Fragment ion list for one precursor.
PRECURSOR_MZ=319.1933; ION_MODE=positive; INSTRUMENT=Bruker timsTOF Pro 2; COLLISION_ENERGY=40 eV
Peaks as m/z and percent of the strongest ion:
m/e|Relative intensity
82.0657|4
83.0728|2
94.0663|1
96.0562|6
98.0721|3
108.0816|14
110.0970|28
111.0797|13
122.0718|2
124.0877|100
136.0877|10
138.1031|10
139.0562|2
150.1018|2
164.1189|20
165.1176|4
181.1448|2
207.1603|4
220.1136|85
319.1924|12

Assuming [M+H]+, what neutral mass results? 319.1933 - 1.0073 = 318.1860 Da.
19 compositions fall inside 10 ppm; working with C17H23FN4O (+1.4 ppm; RDBE 8).
What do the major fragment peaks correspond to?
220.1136 C13H15FNO+, loss of C4H9N3
138.1031 C7H12N3+, loss of C10H12FNO
111.0797 C7H11O+, loss of C10H13FN4
110.0970 C7H12N+, loss of C10H12FN3O
82.0657 C5H8N+, loss of C12H16FN3O
Portions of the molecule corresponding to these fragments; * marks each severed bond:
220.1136 *C1CCN(CCOc2ccc(F)cc2)CC1
110.0970 *CCN1CCC(*)CC1
82.0657 *C1CCN(*)CC1
These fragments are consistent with 4-(4-ethyl-4H-1,2,4-triazol-3-yl)-1-[2-(4-fluorophenoxy)ethyl]piperidine, C17H23FN4O (CCn1cnnc1C1CCN(CCOc2ccc(F)cc2)CC1).
